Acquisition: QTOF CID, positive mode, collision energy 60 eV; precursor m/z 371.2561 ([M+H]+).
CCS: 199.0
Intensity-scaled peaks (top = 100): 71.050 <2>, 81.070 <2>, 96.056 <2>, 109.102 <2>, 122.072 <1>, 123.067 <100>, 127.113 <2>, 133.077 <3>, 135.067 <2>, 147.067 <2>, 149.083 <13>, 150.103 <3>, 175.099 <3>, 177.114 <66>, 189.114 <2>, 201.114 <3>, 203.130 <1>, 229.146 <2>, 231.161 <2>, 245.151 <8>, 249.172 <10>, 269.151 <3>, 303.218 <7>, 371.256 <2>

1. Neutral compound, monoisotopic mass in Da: 370.2481
2. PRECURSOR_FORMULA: C20H31N6O+
3. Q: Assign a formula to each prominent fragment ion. 249.172 C13H21N4O+, 245.151 C12H17N6+, 177.114 C9H13N4+, 149.083 C7H9N4+, 123.067 C5H7N4+
4. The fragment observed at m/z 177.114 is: C9H13N4+
5. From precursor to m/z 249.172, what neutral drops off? C7H10N2
6. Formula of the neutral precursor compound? C20H30N6O
7. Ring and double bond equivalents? 9
8. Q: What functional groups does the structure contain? piperidine, pyrazole, pyrimidine
9. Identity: N-[2-(propan-2-yl)oxan-3-yl]-6-[4-(1H-pyrazol-1-yl)piperidin-1-yl]pyrimidin-4-amine
10. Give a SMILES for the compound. CC(C)C1OCCCC1Nc1cc(N2CCC(n3cccn3)CC2)ncn1
